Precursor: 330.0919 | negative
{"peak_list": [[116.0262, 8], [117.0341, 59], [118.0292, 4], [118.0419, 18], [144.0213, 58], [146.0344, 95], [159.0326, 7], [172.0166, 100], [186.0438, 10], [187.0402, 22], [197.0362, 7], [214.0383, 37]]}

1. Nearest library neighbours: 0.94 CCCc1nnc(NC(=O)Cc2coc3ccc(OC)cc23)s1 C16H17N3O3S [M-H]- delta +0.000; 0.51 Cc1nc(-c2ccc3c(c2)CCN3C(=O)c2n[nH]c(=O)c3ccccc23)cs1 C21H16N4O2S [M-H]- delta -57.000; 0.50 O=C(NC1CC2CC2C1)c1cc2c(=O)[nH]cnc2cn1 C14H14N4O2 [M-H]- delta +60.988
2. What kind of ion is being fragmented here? [M-H]-
3. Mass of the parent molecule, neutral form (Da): 331.0991
4. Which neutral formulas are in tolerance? C16H17N3O3S (+0.3 ppm), C10H18N7O2PS (+3.5 ppm), C12H13N9OS (+8.5 ppm), C12H18F4NO3P (+9.5 ppm); 66 CHNOPSFCl formulas within 10 ppm
5. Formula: C16H17N3O3S
6. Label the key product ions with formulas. 187.0402 C11H7O3-, 159.0326 C9H5NO2-, 117.0341 C8H5O-
7. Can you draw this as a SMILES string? s1c(NC(=O)Cc2coc3ccc(OC)cc23)nnc1C(C)C
8. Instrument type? Bruker timsTOF Pro 2
9. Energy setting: 60 eV
10. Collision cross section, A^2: 179.2
